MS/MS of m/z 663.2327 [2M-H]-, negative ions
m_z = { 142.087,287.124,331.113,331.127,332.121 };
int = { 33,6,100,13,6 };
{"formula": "C17H20N2O3S", "fragments": "142.087 C7H12NO2-", "smiles": "O=C(CCc1nc2ccccc2s1)NC1(C(=O)O)CCCCC1", "instrument": "Bruker timsTOF Pro 2", "collision_energy": "40 eV", "ccs": "253.4"}
